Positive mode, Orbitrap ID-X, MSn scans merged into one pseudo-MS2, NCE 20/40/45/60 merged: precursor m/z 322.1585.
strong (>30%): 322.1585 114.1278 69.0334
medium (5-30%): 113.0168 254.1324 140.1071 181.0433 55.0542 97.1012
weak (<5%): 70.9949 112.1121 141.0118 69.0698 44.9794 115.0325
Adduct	[M+H]+
Candidate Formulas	C16H23N3O2S (+0.4 ppm), C16H20F5N (-1.1 ppm), C11H24ClN7S (+3.1 ppm); 15 CHNOPSFCl formulas within 5 ppm
Formula	C16H23N3O2S
Smiles	CCC1CCCCN1C(=O)Cc1csc(NC(=O)C2CC2)n1
